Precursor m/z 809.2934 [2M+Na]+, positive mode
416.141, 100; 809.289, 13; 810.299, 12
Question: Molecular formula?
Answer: C22H23N3O2S
Question: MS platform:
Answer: Bruker timsTOF Pro 2
Question: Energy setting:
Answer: 20 eV
Question: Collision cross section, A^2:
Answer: 285.4
